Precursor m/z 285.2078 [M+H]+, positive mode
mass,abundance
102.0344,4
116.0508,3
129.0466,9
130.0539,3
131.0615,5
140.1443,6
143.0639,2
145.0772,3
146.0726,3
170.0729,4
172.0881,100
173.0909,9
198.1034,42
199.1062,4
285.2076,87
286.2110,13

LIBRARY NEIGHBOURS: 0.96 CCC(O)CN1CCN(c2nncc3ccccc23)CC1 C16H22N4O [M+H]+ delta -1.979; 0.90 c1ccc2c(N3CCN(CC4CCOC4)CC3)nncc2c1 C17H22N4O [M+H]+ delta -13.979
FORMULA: C17H24N4
FRAGMENTS: 198.1034 C12H12N3+, 172.0881 C10H10N3+, 129.0466 C8H5N2+
GROUPS: tertiary amine, benzene ring, piperazine
SMILES: CCC(C)CN1CCN(c2nncc3ccccc23)CC1
INSTRUMENT: Bruker timsTOF Pro 2
COLLISION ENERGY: 20/40/60 eV combined
CCS: 167.2
